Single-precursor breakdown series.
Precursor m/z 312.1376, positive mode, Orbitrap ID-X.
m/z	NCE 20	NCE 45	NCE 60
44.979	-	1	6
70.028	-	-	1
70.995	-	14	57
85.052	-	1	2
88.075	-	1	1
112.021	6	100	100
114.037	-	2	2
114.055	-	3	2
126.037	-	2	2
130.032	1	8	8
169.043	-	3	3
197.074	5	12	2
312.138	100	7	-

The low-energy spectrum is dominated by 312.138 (C14H22N3O3S+), the high-energy spectrum by 112.021 (C5H6NS+).
- State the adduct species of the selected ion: [M+H]+
- Formula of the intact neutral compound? C14H21N3O3S
- Best-matching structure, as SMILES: Cc1nc(CN2CCOC(C(=O)N3CCOCC3)C2)cs1
